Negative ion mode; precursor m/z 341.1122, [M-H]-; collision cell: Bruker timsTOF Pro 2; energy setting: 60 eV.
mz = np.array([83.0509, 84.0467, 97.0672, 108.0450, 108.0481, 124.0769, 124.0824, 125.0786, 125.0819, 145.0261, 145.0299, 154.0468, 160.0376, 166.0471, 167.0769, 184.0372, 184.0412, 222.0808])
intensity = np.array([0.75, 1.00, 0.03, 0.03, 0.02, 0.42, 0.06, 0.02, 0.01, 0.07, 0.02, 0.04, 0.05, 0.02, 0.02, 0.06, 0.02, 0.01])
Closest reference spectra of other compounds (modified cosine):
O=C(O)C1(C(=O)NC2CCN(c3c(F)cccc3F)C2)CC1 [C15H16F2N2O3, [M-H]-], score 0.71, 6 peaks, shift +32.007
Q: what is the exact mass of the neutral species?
342.1191
Which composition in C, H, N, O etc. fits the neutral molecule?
C16H17F3N2O3
Precursor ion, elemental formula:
C16H16F3N2O3-
Output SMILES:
O=C(O)C1(C(=O)NC2CCN(c3ccc(C(F)(F)F)cc3)C2)CC1
